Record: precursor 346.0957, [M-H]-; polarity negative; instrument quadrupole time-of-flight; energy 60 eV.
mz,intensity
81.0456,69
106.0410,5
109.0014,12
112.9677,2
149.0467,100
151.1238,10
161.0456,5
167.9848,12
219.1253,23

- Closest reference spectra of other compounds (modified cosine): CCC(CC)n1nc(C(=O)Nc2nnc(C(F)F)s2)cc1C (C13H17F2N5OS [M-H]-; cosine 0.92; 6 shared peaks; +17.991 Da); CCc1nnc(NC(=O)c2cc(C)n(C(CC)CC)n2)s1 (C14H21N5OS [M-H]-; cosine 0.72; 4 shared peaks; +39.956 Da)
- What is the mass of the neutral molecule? 347.1028
- Formula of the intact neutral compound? C13H16F3N5OS
- Assigned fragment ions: 167.9848 C3HF3N3S-, 151.1238 C9H15N2-, 81.0456 C4H5N2-
- RDBE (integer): 7
- Elucidated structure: CCC(CC)n1nc(C(=O)Nc2nnc(C(F)(F)F)s2)cc1C
